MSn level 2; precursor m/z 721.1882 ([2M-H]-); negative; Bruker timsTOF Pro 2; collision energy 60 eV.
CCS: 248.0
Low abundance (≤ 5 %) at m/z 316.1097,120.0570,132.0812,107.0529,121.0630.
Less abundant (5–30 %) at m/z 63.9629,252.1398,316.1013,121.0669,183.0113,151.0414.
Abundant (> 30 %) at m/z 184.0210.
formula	C18H19NO5S
smiles	c1cc(CS(=O)(=O)N2CCC(C(=O)O)c3ccccc32)cc(OC)c1
